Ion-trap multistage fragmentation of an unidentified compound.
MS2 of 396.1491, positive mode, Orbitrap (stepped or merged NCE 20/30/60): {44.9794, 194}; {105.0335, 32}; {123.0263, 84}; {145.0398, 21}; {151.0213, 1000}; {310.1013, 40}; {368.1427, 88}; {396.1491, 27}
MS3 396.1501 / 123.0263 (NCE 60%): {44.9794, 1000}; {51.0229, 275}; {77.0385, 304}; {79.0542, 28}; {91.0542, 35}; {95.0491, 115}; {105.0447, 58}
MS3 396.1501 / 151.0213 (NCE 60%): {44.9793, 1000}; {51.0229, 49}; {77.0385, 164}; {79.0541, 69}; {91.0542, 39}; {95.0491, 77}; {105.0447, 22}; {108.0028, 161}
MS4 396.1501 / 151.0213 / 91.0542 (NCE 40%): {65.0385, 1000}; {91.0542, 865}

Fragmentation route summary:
C20H22N5O2S+, minus C13H15N5O2 gives C7H7S+
C20H22N5O2S+, minus C12H15N5O gives C8H7OS+, minus COS gives C7H7+
{"adduct": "[M+H]+", "formula": "C20H21N5O2S", "smiles": "CSc1ccccc1C(=O)N1CCN(c2ccc3nnn(C)c(=O)c3c2)CC1"}
